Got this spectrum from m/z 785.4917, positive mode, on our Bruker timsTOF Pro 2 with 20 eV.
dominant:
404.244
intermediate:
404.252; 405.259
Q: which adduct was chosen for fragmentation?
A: [2M+Na]+
Q: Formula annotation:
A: C22H31N5O
